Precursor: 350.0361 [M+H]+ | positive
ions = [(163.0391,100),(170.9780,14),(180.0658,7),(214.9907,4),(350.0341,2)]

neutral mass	349.0288
formula	C15H12ClN3O3S
fragments	180.0658 C9H10NO3+; 170.9780 C6H4ClN2S+; 163.0391 C9H7O3+
name	N-[(5-chloropyridin-2-yl)carbamothioyl]-2,3-dihydro-1,4-benzodioxine-6-carboxamide
smiles	O=C(NC(=S)Nc1ccc(Cl)cn1)c1ccc2c(c1)OCCO2
instrument	Orbitrap ID-X
collision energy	NCE 20
